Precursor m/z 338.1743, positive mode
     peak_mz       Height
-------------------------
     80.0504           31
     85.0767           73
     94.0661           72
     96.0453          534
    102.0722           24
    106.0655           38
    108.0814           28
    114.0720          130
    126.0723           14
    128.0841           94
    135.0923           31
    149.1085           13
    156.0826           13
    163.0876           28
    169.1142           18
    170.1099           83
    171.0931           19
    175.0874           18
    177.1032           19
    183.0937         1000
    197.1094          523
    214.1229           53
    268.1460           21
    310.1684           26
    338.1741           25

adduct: [M+H]+
neutral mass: 337.1663
candidate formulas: C14H20FN7O2 (+2.3 ppm), C8H22F3N7O4 (-4.5 ppm), C14H29ClN3O2P (-4.7 ppm), C19H22F3NO (+5.0 ppm), C15H29Cl2N3O (-5.2 ppm); 39 CHNOPSFCl formulas within 10 ppm
formula: C14H20FN7O2
fragments: 197.1094 C10H14FN2O+; 183.0937 C9H12FN2O+; 114.0720 C6H9FN+
groups: amide; tertiary amine; pyrrolidine
smiles: Cc1cc(CN2CC(F)CC2CN(C)C(=O)Cn2cnnn2)on1
instrument: Bruker timsTOF Pro 2
collision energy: stepped 20/40/60 eV
ccs: 173.9
